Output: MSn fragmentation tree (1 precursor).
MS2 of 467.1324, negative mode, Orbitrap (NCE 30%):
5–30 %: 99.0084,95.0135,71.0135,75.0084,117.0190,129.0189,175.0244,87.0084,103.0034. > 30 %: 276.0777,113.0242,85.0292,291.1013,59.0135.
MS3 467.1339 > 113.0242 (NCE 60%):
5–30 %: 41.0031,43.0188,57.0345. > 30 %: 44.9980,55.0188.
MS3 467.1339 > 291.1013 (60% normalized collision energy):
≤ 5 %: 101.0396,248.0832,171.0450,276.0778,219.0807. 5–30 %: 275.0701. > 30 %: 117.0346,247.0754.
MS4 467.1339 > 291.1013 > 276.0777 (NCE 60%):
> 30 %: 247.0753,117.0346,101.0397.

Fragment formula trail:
C25H23O9- -(C20H18O6)-> C5H5O3-
C25H23O9- -(C6H8O6)-> C19H15O3- -(CH3)-> C18H12O3-
Adduct: [M-H]-
Formula: C25H24O9
Smiles: COc1c(-c2ccccc2)cc(OC2OC(C(=O)O)C(O)C(O)C2O)c(-c2ccccc2)c1O
Name: Echoside B
Main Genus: Streptomyces
